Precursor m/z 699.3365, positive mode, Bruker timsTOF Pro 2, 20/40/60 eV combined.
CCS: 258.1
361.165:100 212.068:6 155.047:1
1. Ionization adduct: [2M+Na]+
2. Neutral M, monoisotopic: 338.1743
3. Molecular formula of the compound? C19H22N4O2
4. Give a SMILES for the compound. Cc1ccc(C(C)C)cc1OCC(=O)NCc1nnc2ccccn12
